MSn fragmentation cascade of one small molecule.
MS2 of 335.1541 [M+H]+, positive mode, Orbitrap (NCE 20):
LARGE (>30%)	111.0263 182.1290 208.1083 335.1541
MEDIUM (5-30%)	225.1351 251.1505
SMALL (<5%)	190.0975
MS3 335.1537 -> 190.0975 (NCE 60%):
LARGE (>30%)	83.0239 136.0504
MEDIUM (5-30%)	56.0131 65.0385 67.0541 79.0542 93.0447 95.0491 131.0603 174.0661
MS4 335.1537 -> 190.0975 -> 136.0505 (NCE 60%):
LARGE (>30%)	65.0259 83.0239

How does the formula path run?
C16H23N4O2S+ -(C6H11NOS)-> C10H12N3O+ -(C4H6)-> C6H6N3O+
Candidate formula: C16H22N4O2S. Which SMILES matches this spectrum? CC(NC(=O)Nc1cc(C2CCCOC2)nn1C)c1cccs1.
